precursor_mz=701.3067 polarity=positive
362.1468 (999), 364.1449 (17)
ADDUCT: [2M+Na]+
NEUTRAL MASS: 339.1583
FORMULA: C19H21N3O3
INSTRUMENT: Bruker timsTOF Pro 2
COLLISION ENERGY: 40 eV
CCS: 252.3
